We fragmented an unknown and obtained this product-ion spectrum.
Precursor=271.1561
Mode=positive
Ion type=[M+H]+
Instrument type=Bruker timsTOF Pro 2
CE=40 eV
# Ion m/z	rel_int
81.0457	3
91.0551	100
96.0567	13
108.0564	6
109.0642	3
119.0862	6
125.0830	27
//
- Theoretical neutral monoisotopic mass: 270.1481
- formula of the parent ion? C15H19N4O+
- Which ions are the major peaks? 125.0830 C5H9N4+; 96.0567 C4H6N3+; 91.0551 C7H7+
- Annotation, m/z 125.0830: C5H9N4+
- Assign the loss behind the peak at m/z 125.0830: C10H10O
- Do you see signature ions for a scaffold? 91.0551 = benzyl/tropylium
- Give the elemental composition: C15H18N4O
- What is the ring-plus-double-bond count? 9
- Which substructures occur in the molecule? amide, aniline nitrogen, benzene ring, pyrimidine
- Predicted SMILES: CCC(C(=O)NCc1nccc(N)n1)c1ccccc1
- Which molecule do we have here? N-[(4-aminopyrimidin-2-yl)methyl]-2-phenylbutanamide
